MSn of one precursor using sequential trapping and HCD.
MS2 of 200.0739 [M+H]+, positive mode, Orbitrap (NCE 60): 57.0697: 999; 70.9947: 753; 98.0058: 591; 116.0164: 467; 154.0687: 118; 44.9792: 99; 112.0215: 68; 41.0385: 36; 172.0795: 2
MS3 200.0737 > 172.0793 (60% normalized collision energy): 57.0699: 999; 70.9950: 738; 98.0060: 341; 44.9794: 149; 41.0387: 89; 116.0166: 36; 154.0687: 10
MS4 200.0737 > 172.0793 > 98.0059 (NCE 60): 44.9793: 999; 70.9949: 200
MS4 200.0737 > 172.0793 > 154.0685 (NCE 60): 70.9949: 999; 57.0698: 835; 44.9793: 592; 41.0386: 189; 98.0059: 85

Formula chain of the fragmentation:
C9H14NO2S+ -(CO)-> C8H14NOS+ -(C4H10O)-> C4H4NS+
C9H14NO2S+ -(CO)-> C8H14NOS+ -(H2O)-> C8H12NS+
What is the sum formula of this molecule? C9H13NO2S
Structure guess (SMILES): CC(C)(C)c1nc(CC(=O)O)cs1
Which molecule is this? 2-(2-tert-butyl-1,3-thiazol-4-yl)acetic acid
